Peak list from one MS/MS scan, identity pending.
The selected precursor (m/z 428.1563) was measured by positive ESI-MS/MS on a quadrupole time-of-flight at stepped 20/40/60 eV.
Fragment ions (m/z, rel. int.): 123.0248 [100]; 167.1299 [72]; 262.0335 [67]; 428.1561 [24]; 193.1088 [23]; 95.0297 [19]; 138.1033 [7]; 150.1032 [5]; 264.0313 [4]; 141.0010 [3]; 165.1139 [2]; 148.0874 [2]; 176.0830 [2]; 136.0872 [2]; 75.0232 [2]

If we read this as [M+H]+, the neutral should be 428.1563 - 1.0073 = 427.1490 Da.
Exam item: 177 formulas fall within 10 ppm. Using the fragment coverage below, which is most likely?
C18H29ClF2NO4P -0.1 ppm, 100%
C18H23F2N5O3S +0.1 ppm, 99%
C16H17F4N9O -0.5 ppm, 99%
C15H28Cl2FN7S +0.5 ppm, 99%
C21H22FN5O2S +2.8 ppm, 100%
Candidate C21H22FN5O2S preferred (+2.8 ppm, RDBE 13); candidates such as C18H29ClF2NO4P achieve the same coverage only with more heteroatom kinds.
Fragment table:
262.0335 C13H9FNO2S+, loss of C8H14N4
193.1088 C9H13N4O+, loss of C12H10FNOS
123.0248 C7H4FO+, loss of C14H19N5OS
95.0297 C6H4F+, loss of C15H19N5O2S
Substructure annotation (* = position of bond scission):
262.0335 *C(=O)c1sc(NC(=O)c2cccc(F)c2)cc1C
193.1088 *C(=O)N1CCCC(c2n[nH]c(C)n2)C1
123.0248 *C(=O)c1cccc(F)c1
95.0297 *c1cccc(F)c1
ID: Cc1nc(C2CCCN(C(=O)c3sc(NC(=O)c4cccc(F)c4)cc3C)C2)n[nH]1  FORMULA: C21H22FN5O2S
